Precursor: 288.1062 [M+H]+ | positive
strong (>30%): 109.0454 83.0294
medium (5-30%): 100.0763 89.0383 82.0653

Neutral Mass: 287.0991
Formula: C13H18FNO3S
Rdbe: 5
Groups: alcohol; sulfonamide; benzene ring; piperidine; aryl fluoride
Smiles: Cc1cc(F)ccc1S(=O)(=O)N1CCC(O)CC1C
Instrument: Bruker timsTOF Pro 2
Collision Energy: 60 eV
Ccs: 156.6
